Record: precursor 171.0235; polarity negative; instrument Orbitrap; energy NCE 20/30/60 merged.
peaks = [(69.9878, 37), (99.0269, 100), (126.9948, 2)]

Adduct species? [M-H]-
Formulas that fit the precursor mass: C4H2F2N6 (-0.7 ppm), C6H8N2O2S (+0.7 ppm), C5H10ClFO3 (+3.1 ppm), C4H10FO4P (+4.1 ppm)
Formula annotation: C6H8N2O2S
Candidate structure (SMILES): n1nc(CCC)c(C(=O)O)s1
State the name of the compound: 4-Propyl-1,2,3-thiadiazole-5-carboxylic acid
